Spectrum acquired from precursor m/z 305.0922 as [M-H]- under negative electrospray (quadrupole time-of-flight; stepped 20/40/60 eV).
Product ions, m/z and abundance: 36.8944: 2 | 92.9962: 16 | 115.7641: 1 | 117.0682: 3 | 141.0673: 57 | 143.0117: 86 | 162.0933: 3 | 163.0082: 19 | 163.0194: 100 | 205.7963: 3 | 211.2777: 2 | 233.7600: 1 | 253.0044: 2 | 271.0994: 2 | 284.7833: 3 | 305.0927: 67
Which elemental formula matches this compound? C13H14F4N2O2
What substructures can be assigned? amide; benzene ring; trifluoromethyl; aryl fluoride
Which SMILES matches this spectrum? CC(C)(CNC(=O)c1cc(C(F)(F)F)ccc1F)C(N)=O
